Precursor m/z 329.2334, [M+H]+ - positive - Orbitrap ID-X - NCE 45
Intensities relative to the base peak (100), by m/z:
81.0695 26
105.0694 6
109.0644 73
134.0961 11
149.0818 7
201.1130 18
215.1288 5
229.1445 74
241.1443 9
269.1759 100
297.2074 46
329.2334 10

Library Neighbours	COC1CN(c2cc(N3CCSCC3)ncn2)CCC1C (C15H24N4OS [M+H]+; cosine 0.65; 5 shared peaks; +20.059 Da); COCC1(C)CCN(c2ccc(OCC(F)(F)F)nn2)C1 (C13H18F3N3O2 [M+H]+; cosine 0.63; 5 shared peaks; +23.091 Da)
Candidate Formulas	C19H28N4O (-0.6 ppm), C19H36S2 (+0.9 ppm), C11H30ClFN8 (-1.4 ppm), C14H28F4N4 (+3.4 ppm); 8 CHNOPSFCl formulas within 5 ppm
Formula	C19H28N4O
Precursor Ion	C19H29N4O+
Fragments	297.2074 C18H25N4+; 269.1759 C16H21N4+; 241.1443 C14H17N4+; 229.1445 C13H17N4+; 201.1130 C11H13N4+; 149.0818 C7H9N4+; 109.0644 C7H9O+; 81.0695 C6H9+
Smiles	CCn1c(Cc2ccccc2C)nnc1N1CCCC(C)(OC)C1
